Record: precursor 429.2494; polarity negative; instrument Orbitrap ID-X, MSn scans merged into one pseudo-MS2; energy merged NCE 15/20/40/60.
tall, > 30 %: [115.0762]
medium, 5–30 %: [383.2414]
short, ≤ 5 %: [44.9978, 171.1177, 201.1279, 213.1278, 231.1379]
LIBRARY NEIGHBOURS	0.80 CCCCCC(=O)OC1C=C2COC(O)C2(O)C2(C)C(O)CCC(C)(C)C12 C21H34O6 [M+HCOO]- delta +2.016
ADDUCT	[M+HCOO]-
FORMULA	C21H36O6
SMILES	CCCCCC(=O)OC1C=C(CO)C(O)(CO)C2(C)C(O)CCC(C)(C)C12
NAME	Nanangenine G
